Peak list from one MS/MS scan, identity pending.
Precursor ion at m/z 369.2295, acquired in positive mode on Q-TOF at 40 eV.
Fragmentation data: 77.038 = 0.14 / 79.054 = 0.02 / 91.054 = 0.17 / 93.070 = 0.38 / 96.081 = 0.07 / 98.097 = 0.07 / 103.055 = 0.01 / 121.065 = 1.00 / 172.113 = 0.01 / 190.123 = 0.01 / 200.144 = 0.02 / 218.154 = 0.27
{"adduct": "[M+H]+", "diagnostic_ions": "91.054 = benzyl/tropylium; 77.038 = phenyl", "formula": "C21H28N4O2", "smiles": "c1(CN(C(C)=O)C2CCCN(Cc3ccc(CO)cc3)CC2)cncnc1"}
